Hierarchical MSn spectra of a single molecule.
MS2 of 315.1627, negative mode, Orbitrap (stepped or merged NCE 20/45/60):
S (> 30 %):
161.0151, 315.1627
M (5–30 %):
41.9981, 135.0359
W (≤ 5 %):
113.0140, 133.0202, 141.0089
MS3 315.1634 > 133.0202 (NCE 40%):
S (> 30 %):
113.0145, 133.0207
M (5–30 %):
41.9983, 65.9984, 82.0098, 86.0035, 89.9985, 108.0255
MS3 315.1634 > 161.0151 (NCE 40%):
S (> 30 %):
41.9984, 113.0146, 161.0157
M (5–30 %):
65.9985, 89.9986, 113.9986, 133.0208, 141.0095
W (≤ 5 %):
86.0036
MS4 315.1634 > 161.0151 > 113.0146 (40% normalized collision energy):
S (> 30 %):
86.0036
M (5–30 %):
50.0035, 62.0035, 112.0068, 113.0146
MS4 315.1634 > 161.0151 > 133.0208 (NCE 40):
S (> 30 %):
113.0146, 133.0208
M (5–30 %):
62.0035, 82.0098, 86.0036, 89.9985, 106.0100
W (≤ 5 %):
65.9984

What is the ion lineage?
C17H20FN4O- -(C10H18N2O)-> C7H2FN2-
C17H20FN4O- -(C9H18N2)-> C8H2FN2O- -(CHFO)-> C7HN2-
C17H20FN4O- -(C9H18N2)-> C8H2FN2O- -(CO)-> C7H2FN2-
Adduct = [M-H]-
Formula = C17H21FN4O
Smiles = N#Cc1cc(NC(=O)N2CCC(CN3CCCC3)C2)ccc1F
